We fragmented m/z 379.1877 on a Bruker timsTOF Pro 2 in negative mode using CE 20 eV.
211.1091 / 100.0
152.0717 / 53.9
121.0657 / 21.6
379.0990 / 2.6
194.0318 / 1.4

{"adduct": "[M+HCOO]-", "neutral_mass": "334.1893", "formula": "C18H26N2O4", "fragments": "211.1091 C10H15N2O3-, 152.0717 C8H10NO2-, 121.0657 C8H9O-", "smiles": "Cc1cccc(C)c1OCCC(=O)N1CCCC(O)(CC(N)=O)C1"}
